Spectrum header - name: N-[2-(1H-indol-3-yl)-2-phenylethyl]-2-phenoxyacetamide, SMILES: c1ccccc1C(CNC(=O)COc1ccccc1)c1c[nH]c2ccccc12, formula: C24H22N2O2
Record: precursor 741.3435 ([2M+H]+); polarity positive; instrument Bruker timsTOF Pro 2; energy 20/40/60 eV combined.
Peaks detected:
103.0544 2
107.0491 12
120.0811 6
132.0808 32
142.0656 2
197.0952 3
220.1129 100
226.1218 11
254.1178 83
371.1767 93
